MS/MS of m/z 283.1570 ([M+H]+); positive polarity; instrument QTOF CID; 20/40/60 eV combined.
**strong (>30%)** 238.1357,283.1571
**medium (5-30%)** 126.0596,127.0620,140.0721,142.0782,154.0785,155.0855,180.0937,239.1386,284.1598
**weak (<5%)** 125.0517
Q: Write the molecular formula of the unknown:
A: C13H19FN4O2
Q: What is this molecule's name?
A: 2-[1-(6-ethyl-5-fluoropyrimidin-4-yl)piperidin-4-yl]-2-hydroxyacetamide
Q: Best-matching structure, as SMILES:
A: CCc1ncnc(N2CCC(C(O)C(N)=O)CC2)c1F
